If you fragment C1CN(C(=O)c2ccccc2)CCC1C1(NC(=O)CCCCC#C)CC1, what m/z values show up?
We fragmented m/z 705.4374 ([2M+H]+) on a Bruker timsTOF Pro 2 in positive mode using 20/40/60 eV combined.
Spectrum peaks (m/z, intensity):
105.0338 19 C7H5O+
124.1121 5 C8H14N+
228.1387 9 C15H18NO+
231.1858 3 C15H23N2+
245.1655 48 C15H21N2O+
353.2231 100 C22H29N2O2+
